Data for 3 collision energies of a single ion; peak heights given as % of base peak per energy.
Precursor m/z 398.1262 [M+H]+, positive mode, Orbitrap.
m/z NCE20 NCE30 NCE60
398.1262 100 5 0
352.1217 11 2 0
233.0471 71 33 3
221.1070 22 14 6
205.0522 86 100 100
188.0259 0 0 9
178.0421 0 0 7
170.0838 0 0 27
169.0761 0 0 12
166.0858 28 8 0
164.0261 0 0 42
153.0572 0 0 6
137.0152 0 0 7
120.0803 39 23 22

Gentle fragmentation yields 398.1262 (C21H21ClN3O3+) as the main ion, while stronger fragmentation makes 205.0522 (C11H10ClN2+) the main ion.
Question: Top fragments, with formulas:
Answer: 352.1217 C20H19ClN3O+; 233.0471 C12H10ClN2O+; 205.0522 C11H10ClN2+; 170.0838 C11H10N2+; 169.0761 C11H9N2+; 166.0858 C9H12NO2+; 120.0803 C8H10N+
Question: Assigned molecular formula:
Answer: C21H20ClN3O3
Question: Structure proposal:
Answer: c1cccc(CC(NC(=O)Cc2c(-c3ccc(Cl)cc3)n[nH]c2C)C(=O)O)c1
